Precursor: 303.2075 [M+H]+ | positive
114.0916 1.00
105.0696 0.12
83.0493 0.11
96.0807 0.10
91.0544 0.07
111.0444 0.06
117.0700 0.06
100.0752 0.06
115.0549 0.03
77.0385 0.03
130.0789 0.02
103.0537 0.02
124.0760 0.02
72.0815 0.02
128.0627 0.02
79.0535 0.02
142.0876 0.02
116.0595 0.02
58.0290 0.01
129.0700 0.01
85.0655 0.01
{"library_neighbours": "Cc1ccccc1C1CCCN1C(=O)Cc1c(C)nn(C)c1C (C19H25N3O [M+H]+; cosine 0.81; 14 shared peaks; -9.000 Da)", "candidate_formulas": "C18H26N2O2 (+2.6 ppm), C8H24F2N8O2 (+4.0 ppm), C13H26F4N2O (+6.9 ppm); 11 CHNOPSFCl formulas within 10 ppm", "formula": "C18H26N2O2", "fragments": "117.0700 C9H9+, 115.0549 C9H7+, 114.0916 C6H12NO+, 111.0444 C6H7O2+, 100.0752 C5H10NO+, 96.0807 C6H10N+, 91.0544 C7H7+, 83.0493 C5H7O+", "smiles": "CNC(=O)CCCCC(=O)N1CC(C)(C)C1c1ccccc1", "instrument": "Bruker timsTOF Pro 2", "collision_energy": "60 eV", "ccs": "175.5"}
